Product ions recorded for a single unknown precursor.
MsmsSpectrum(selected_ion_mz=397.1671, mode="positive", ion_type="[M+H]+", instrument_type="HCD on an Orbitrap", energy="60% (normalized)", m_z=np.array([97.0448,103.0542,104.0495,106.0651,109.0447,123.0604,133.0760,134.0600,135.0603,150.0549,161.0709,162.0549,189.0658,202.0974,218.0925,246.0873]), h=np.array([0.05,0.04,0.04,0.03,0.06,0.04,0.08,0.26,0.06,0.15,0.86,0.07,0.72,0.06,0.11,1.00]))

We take [M+H]+, so the intact neutral weighs 397.1671 - 1.0073 = 396.1598 Da.
Of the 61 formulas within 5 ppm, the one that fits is C21H21FN4O3 (+0.1 ppm, RDBE 13).
Proposed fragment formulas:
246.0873 C12H12N3O3+, loss of C9H10FN
218.0925 C11H12N3O2+, loss of C10H10FNO
202.0974 C11H12N3O+, loss of C10H10FNO2
189.0658 C10H9N2O2+, loss of C11H13FN2O
135.0603 C9H8F+, loss of C12H14N4O3
109.0447 C7H6F+, loss of C14H16N4O3; fluorobenzyl
97.0448 C6H6F+, loss of C15H16N4O3
With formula C21H21FN4O3, the structure that explains the spectrum is C(=O)(c1cnc2c(c1CC)c(=O)n(C)c(=O)n2C)N1CCC1c1cccc(F)c1.
